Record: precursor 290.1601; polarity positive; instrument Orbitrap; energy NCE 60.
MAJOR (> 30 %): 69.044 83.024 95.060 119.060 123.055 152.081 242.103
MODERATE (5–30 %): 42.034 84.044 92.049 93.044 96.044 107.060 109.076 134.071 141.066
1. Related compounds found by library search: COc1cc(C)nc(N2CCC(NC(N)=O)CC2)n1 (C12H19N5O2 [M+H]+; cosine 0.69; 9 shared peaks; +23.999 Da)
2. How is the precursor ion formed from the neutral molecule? [M+H]+
3. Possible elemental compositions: C9H19F4N5O (+0.9 ppm), C11H23ClF3N3 (-1.5 ppm), C14H19N5O2 (-3.6 ppm); 7 CHNOPSFCl formulas within 5 ppm
4. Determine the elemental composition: C14H19N5O2
5. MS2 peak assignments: 152.081 C7H10N3O+; 123.055 C6H7N2O+; 119.060 C7H7N2+; 95.060 C5H7N2+; 69.044 C3H5N2+
6. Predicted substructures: methoxy, pyrazole, pyrimidine
7. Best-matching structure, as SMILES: COc1cc(C)nc(N2CC(OC)(c3ccnn3C)C2)n1
